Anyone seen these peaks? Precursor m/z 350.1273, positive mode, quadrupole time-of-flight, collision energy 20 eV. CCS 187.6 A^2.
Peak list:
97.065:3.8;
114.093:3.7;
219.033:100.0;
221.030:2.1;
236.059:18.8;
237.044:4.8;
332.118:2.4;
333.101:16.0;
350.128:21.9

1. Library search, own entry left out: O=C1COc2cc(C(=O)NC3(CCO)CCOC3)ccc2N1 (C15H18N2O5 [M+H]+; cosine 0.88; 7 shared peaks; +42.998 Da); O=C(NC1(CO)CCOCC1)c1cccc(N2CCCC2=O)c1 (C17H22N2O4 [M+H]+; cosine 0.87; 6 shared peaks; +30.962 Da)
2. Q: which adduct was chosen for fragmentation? [M+H]+
3. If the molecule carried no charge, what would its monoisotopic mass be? 349.1193
4. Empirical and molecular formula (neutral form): C17H20ClN3O3
5. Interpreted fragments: 333.101 C17H18ClN2O3+, 236.059 C11H11ClN3O+, 219.033 C11H8ClN2O+, 114.093 C6H12NO+, 97.065 C6H9O+
6. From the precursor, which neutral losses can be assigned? H3N (ammonia) to 333.101
7. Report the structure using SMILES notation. Cc1c(C(=O)NC2(CO)CCOCC2)cnn1-c1cccc(Cl)c1
